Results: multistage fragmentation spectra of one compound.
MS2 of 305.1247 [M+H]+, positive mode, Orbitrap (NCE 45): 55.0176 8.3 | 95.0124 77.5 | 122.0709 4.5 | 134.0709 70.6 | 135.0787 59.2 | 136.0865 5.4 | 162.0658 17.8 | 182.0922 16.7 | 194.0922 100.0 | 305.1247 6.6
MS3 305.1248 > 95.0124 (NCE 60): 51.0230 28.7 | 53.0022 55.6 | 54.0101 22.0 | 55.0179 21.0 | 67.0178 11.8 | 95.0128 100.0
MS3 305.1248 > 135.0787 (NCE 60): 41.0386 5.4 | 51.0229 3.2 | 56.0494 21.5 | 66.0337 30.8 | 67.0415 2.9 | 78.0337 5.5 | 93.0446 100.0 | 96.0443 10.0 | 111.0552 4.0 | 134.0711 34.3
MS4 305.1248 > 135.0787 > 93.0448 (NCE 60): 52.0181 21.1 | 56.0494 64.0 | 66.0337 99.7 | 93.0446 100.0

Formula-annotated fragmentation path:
C14H17N4O4+ -(C9H14N4O2)-> C5H3O2+
C14H17N4O4+ -(C7H8NO4)-> C7H9N3+ -(C2H4N)-> C5H5N2+
{"formula": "C14H16N4O4", "smiles": "COC(=O)C1CCc2nnc(CNC(=O)c3ccco3)n2C1"}
